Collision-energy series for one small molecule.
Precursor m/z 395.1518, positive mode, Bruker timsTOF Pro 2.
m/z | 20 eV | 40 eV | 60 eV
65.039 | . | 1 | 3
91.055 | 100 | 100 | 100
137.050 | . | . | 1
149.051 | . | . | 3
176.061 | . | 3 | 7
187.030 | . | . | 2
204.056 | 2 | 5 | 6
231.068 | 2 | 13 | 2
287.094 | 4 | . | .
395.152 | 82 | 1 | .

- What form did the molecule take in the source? [M+H]+
- State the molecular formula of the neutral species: C21H19FN4O3
- Give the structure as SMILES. n1cc2c(=O)n(CC(O)COCc3ccccc3)cnc2n1-c1ccc(F)cc1
- Any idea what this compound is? 5-[3-(benzyloxy)-2-hydroxypropyl]-1-(4-fluorophenyl)-1H,4H,5H-pyrazolo[3,4-d]pyrimidin-4-one
